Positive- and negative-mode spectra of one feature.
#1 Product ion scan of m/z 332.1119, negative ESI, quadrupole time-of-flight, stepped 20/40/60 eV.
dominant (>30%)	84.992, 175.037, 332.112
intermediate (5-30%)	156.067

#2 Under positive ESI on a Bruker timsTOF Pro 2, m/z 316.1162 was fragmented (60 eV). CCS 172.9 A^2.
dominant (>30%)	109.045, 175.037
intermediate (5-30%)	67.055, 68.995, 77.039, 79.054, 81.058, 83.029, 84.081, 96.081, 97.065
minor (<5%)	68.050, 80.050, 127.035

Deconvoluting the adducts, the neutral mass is 333.1192 from 332.1119 as [M-H]-, 333.1195 from 316.1162 as [M+H-H2O]+.
1. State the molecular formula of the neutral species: C15H18F3NO4
2. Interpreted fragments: from the [M+H-H2O]+ precursor, 175.037 C8H6F3O+; 97.065 C6H9O+; 79.054 C6H7+; 77.039 C6H5+; 68.995 CF3+
3. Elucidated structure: O=C(Cc1ccc(OC(F)(F)F)cc1)NCC1(O)CCOCC1
